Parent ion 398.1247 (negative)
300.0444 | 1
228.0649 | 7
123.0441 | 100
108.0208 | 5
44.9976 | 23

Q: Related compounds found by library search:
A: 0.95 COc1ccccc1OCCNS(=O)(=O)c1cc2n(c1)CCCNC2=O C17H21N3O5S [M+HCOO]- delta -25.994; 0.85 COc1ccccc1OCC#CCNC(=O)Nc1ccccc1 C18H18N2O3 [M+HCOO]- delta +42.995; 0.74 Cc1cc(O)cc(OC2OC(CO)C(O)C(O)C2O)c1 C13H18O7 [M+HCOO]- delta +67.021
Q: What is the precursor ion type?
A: [M+HCOO]-
Q: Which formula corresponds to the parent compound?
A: C20H19NO5
Q: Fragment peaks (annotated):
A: 44.9976 CHO2-
Q: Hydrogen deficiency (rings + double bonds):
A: 12
Q: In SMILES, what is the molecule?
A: COC(=O)c1ccc(C(=O)NCC#CCOc2ccccc2OC)cc1
Q: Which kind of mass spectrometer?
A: Orbitrap ID-X
Q: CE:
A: NCE 20%
